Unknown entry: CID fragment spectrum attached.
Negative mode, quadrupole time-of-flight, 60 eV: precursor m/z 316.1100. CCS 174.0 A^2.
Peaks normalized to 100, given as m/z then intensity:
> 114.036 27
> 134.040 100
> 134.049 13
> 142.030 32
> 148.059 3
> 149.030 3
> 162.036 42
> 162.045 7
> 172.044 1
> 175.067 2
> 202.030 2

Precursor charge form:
[M-H]-
Neutral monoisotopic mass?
317.1176
Which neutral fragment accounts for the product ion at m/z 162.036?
C7H10N2O2
Which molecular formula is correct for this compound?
C16H16FN3O3
Structure, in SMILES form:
CC1CN(C(=O)c2cc(=O)[nH]c3cc(F)ccc23)CC1C(N)=O
